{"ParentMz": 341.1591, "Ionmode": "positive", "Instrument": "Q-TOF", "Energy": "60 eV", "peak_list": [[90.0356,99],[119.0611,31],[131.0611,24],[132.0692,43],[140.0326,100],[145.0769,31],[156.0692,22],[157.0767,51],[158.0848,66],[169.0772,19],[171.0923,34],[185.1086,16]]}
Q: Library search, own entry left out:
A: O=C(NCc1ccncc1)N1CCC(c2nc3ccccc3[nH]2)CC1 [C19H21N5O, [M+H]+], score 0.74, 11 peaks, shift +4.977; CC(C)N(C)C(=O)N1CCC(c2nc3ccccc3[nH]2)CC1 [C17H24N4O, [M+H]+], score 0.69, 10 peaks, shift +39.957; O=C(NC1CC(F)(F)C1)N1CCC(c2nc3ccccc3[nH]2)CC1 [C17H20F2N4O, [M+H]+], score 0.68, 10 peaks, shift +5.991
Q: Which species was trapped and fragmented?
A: [M+H]+
Q: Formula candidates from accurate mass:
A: C13H29ClN4S2 (-1.2 ppm), C16H19F3N4O (+2.1 ppm), C14H16N10O (+2.8 ppm), C12H26Cl2N6O (-7.9 ppm); 50 CHNOPSFCl formulas within 10 ppm
Q: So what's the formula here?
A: C16H19F3N4O
Q: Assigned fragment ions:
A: 158.0848 C7H11FN2O+; 157.0767 C7H10FN2O+; 140.0326 C4H5F3NO+
Q: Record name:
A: 2-(1H-1,3-benzodiazol-2-yl)-N-methyl-N-(2,2,2-trifluoroethyl)piperidine-1-carboxamide
Q: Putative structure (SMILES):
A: C1(c2nc3ccccc3[nH]2)CCCCN1C(=O)N(C)CC(F)(F)F
